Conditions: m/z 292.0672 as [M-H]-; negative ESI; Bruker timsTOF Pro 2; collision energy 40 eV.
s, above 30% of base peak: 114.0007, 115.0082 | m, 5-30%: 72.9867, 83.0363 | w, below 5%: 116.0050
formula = C12H12FN5OS
smiles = Nc1nnc(SC2CCN(c3ccccc3F)C2=O)[nH]1
